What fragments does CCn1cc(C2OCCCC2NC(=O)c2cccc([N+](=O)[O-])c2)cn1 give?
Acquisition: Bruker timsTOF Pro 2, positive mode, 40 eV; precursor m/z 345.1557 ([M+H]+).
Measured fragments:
150.019:100% "C7H4NO3+";179.119:99% "C10H15N2O+";109.077:72% "C6H9N2+";151.087:38% "C8H11N2O+";123.092:18% "C7H11N2+";104.026:18%;97.077:10% "C5H9N2+";81.045:10% "C4H5N2+"
Ion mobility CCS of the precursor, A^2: 185.2
